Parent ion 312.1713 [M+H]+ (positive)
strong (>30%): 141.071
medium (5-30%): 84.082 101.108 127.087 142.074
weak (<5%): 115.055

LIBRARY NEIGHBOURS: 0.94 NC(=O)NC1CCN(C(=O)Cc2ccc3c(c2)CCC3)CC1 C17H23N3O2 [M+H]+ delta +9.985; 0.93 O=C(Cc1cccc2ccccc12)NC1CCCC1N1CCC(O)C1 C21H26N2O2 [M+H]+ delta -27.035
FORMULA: C18H21N3O2
PRECURSOR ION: C18H22N3O2+
FRAGMENTS: 141.071 C11H9+; 127.087 C6H11N2O+; 101.108 C5H13N2+; 84.082 C5H10N+
DIAGNOSTIC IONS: 84.082 = tetrahydropyridinium (piperidine type)
SMILES: NC(=O)NC1CCN(C(=O)Cc2cccc3ccccc23)CC1
INSTRUMENT: Bruker timsTOF Pro 2
COLLISION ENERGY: 40 eV
CCS: 173.5
